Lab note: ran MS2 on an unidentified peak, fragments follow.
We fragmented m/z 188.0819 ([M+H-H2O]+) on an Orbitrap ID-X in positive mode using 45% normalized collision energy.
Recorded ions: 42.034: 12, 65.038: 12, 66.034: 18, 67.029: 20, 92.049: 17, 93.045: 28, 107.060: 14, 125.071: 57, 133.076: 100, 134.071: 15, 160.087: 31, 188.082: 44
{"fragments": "160.087 C9H10N3+; 134.071 C7H8N3+", "formula": "C10H11N3O2", "groups": "carboxylic acid; pyrazole; pyrimidine", "smiles": "Cc1cc(C)n2nc(C)c(C(=O)O)c2n1"}
